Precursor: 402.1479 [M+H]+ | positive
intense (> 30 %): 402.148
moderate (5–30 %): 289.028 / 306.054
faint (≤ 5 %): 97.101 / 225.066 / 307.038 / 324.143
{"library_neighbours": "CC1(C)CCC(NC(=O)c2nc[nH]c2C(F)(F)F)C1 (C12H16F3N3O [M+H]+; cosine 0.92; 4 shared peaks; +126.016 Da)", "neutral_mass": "401.1409", "candidate_formulas": "C10H21F2N9O4S (+0.2 ppm), C20H23N3O4S (-0.8 ppm), C12H27N5O6S2 (+0.9 ppm), C26H18F3N (+3.7 ppm); 72 CHNOPSFCl formulas within 5 ppm", "formula": "C20H23N3O4S", "name": "N-cycloheptyl-11-methyl-10-oxo-10,11-dihydropyrido[3,2-b][1,4]benzoxazepine-8-sulfonamide", "smiles": "C1CCCCCC1NS(=O)(=O)c1ccc2c(c1)C(=O)N(C)c1ncccc1O2", "instrument": "Orbitrap ID-X", "collision_energy": "NCE 20%"}
